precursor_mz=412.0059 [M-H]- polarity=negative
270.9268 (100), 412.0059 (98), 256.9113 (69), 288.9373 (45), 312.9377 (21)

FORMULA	C16H17BrClN3O3
FRAGMENTS	312.9377 C11H7BrClN2O2-; 270.9268 C9H5BrClN2O-; 256.9113 C8H3BrClN2O-
CLASS	Benzodiazines
NP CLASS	Alkaloids > Anthranilic acid alkaloids > Quinazoline alkaloids
GROUPS	ketone, alcohol, secondary amine, benzene ring, piperidine, pyrimidine, aryl chloride
SMILES	O=C(CC1NCCCC1O)Cn1cnc2cc(Br)c(Cl)cc2c1=O
NAME	Halofuginone
REPORTED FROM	Hydrangea febrifuga
INSTRUMENT	Orbitrap ID-X
COLLISION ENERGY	20% (normalized)
